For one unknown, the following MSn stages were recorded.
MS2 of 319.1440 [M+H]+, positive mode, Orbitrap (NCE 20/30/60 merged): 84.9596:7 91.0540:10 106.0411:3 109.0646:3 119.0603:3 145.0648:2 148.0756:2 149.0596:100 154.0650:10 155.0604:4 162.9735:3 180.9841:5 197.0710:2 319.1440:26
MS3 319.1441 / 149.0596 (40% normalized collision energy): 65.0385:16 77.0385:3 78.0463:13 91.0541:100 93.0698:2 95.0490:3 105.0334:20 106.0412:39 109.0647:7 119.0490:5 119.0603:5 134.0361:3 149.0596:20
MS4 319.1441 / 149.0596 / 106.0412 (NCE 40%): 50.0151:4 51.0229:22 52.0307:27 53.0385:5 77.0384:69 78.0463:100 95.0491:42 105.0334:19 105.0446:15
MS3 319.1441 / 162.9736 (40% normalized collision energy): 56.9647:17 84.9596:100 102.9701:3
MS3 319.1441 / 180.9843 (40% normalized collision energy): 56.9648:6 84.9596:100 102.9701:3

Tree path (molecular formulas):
C20H19N2O2+, minus C11H10N2 gives C9H9O2+, minus C2H3O gives C7H6O+
1. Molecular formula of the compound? C20H18N2O2
2. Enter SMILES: COc1cc(C)ccc1C(=O)NN=Cc1cccc2ccccc12
